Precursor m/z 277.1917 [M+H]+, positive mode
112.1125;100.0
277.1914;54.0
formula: C16H24N2O2
precursor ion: C16H25N2O2+
fragments: 112.1125 C7H14N+
smiles: C(C)Oc1ccc(NC(=O)CN2CCCCCC2)cc1
instrument: Bruker timsTOF Pro 2
collision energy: 20 eV
ccs: 172.5
